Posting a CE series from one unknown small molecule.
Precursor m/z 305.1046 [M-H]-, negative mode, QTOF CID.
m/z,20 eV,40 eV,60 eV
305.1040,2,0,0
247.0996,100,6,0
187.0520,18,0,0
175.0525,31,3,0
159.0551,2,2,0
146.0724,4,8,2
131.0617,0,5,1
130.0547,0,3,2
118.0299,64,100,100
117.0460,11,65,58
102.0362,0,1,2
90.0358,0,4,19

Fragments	187.0520 C10H7N2O2-; 175.0525 C9H7N2O2-; 118.0299 C7H4NO-; 117.0460 C7H5N2-; 90.0358 C6H4N-
Formula	C17H14N4O2
Smiles	N#Cc1ccc(OCC(=O)NCc2nc3ccccc3[nH]2)cc1
